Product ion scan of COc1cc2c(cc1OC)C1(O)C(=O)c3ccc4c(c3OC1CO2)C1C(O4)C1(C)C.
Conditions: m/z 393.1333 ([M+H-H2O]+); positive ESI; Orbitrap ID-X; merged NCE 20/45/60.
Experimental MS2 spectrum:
big peaks (> 30 %)	191.071 [C11H11O3+] 365.139 [C22H21O5+] 393.134 [C23H21O6+]
mid-size peaks (5–30 %)	107.049 [C7H7O+] 147.044 [C9H7O2+] 176.047 [C10H8O3+] 335.093 [C20H15O5+]
